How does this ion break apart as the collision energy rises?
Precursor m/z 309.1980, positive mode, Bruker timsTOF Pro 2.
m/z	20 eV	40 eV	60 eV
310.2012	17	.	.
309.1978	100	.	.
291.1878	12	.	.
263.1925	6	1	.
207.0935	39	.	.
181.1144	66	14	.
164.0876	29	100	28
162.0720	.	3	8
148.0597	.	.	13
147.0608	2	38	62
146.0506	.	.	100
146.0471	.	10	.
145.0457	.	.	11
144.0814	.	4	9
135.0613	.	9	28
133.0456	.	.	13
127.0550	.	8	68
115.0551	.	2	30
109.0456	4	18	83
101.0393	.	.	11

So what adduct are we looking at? [M+H]+. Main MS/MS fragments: 291.1878 C17H24FN2O+; 207.0935 C11H12FN2O+; 181.1144 C10H14FN2+; 164.0876 C10H11FN+; 147.0608 C10H8F+; 145.0457 C10H6F+; 135.0613 C9H8F+; 133.0456 C9H6F+. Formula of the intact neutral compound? C17H25FN2O2. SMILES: CCC(C)(C)C(O)C(=O)N1CC(N)C(c2ccccc2F)C1. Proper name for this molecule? rac-1-[(3R,4S)-3-amino-4-(2-fluorophenyl)pyrrolidin-1-yl]-2-hydroxy-3,3-dimethylpentan-1-one.
